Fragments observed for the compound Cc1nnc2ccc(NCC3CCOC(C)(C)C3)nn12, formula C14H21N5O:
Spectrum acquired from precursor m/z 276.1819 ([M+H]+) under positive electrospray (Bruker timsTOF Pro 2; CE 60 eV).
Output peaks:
#1 80.0379[6]
#2 91.0556[5] (C7H7+)
#3 94.0408[7]
#4 94.0658[5] (C6H8N+)
#5 121.0643[6]
#6 122.0597[12]
#7 134.0596[9]
#8 135.0677[100] (C6H7N4+)
#9 149.0700[21]
#10 150.0779[35] (C6H8N5+)
#11 162.0781[14] (C7H8N5+)
#12 190.1099[17] (C9H12N5+)
CCS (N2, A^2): 173.0
